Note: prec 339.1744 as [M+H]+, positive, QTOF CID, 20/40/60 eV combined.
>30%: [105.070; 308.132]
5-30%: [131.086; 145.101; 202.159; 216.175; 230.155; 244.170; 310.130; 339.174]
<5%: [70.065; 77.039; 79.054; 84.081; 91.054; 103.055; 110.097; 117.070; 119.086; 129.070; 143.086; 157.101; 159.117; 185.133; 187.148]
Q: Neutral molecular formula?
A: C17H26N2O3S
Q: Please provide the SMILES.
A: CNS(=O)(=O)CC(=O)N1CCC(CCc2ccc(C)cc2)CC1
